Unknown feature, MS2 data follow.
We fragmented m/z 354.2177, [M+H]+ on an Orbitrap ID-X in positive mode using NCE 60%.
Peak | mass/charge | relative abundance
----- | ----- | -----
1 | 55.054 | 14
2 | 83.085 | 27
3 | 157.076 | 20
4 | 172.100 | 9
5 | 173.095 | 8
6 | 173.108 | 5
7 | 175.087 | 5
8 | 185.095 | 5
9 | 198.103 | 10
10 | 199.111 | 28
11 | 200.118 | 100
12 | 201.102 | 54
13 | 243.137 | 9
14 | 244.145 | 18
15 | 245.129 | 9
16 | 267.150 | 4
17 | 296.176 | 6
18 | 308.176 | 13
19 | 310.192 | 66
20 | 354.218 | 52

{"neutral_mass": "353.2103", "precursor_ion": "C21H28N3O2+", "formula": "C21H27N3O2", "groups": "amide, aniline nitrogen, benzene ring, pyridine, morpholine", "smiles": "Cc1cc(N2CCOCC2)nc2ccc(NC(=O)C3CCCCC3)cc12"}
